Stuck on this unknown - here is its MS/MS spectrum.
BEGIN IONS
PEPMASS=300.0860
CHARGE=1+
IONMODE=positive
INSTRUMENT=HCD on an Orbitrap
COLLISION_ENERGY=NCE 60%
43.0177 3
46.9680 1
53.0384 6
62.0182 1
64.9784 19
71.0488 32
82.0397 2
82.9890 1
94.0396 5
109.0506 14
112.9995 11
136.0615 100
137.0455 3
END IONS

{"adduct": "[M+H]+", "neutral_mass": "299.0783", "precursor_ion": "C10H15N5O4P+", "formula": "C10H14N5O4P", "class": "Organoheterocyclic compounds > Imidazopyrimidines > Purines and purine derivatives", "groups": "imidazole, pyrimidine", "smiles": "O=P(O)(O)COC1(Cn2cnc3cnc(N)nc32)CC1", "name": "Besifovir"}
